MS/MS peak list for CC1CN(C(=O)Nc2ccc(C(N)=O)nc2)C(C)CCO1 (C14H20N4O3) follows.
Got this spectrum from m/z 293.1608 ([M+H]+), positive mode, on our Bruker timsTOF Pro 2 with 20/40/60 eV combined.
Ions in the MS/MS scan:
productMz: 84.0452 rel_int: 166 ann: C4H6NO+; productMz: 102.0556 rel_int: 230 ann: C4H8NO2+; productMz: 119.0248 rel_int: 345 ann: C6H3N2O+; productMz: 147.0196 rel_int: 263 ann: C7H3N2O2+; productMz: 156.1029 rel_int: 119 ann: C8H14NO2+; productMz: 164.0460 rel_int: 302 ann: C7H6N3O2+; productMz: 276.1348 rel_int: 999 ann: C14H18N3O3+; productMz: 293.1615 rel_int: 335 ann: C14H21N4O3+
